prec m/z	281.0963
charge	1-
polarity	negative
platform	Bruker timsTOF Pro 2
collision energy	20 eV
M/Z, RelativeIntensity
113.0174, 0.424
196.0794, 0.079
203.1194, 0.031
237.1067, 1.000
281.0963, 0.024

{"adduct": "[M-H]-", "neutral_mass": "282.1038", "formula": "C13H18N2O3S", "neutral_losses": "CO2 (carbon dioxide) to 237.1067", "name": "2-{[(2,2,3,3-tetramethylcyclopropyl)formamido]methyl}-1,3-thiazole-4-carboxylic acid", "smiles": "CC1(C)C(C(=O)NCc2nc(C(=O)O)cs2)C1(C)C"}
